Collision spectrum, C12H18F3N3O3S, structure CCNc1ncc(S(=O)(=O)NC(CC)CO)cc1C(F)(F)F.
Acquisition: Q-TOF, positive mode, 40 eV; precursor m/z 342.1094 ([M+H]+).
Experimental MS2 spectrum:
strong (>30%): 222.015 242.021 270.053
medium (5-30%): 141.027 143.043 161.033 163.050 190.072 202.009 205.059 207.075 210.035 224.995 230.040 250.047 342.110
Ion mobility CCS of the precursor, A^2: 174.8
